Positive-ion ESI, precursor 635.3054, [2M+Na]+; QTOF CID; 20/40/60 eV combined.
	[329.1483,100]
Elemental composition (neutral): C16H22N2O4
Which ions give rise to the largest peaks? 329.1483 C16H22N2NaO4+
